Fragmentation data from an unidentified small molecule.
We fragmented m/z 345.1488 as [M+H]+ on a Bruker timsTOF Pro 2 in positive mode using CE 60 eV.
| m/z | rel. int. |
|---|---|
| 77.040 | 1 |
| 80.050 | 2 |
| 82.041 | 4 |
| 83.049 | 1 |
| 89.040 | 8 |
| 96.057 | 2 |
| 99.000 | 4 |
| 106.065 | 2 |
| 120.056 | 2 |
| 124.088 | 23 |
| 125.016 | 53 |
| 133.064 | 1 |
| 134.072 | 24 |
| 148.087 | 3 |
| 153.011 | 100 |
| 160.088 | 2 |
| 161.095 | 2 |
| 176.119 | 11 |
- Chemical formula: C18H21ClN4O
- Proposed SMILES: Cc1ccc(C(=O)NC2(c3nnc4n3CCCC4)CCC2)c(Cl)c1
